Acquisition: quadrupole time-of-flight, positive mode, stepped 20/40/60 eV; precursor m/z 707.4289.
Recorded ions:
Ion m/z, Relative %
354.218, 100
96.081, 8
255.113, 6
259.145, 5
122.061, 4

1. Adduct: [2M+H]+
2. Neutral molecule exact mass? 353.2103
3. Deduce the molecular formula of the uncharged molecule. C21H27N3O2
4. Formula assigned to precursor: C42H55N6O4+
5. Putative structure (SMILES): Cc1cc(C(=O)N2CCCC(C)C2)ccc1NC(=O)c1ccc(C)n1C
